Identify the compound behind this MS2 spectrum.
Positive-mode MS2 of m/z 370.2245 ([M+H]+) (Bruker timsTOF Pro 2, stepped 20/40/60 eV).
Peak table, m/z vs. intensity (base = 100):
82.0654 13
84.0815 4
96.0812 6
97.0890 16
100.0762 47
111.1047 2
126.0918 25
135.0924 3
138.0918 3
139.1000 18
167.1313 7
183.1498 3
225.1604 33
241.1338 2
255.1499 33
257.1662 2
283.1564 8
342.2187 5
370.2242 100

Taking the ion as [M+H]+, the neutral mass is 370.2245 - 1.0073 = 369.2172 Da.
A 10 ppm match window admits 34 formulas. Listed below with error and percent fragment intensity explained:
C12H29ClFN9O +1.2 ppm, 97%
C11H29FN9O2P +1.7 ppm, 98%
C20H27N5O2 +2.0 ppm, 100%
C12H31N7O4S +3.8 ppm, 84%
C15H27F4N5O +5.6 ppm, 85%
Tie-break: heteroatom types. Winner C20H27N5O2 (+2.0 ppm, RDBE 10); runner-up C11H29FN9O2P needs more element kinds.
The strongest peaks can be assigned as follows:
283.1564 C16H19N4O+, loss of morpholine (C4H9NO)
225.1604 C12H21N2O2+, loss of C8H7N3
139.1000 C6H11N4+, loss of C14H17NO2
126.0918 C7H12NO+, loss of C13H16N4O
100.0762 C5H10NO+, loss of C15H18N4O; methylene-morpholinium
97.0890 C6H11N+, loss of C14H17N4O2
82.0654 C5H8N+, loss of C15H20N4O2
Substructure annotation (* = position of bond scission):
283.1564 *CC1CCCCN1C(=O)Cn1cc(-c2ccccc2)nn1
225.1604 *CC(=O)N1CCCCC1CN1CCOCC1
100.0762 *CN1CCOCC1
97.0890 *CC1CCCCN1*
Our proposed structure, O=C(Cn1cc(-c2ccccc2)nn1)N1CCCCC1CN1CCOCC1, matches the formula C20H27N5O2.
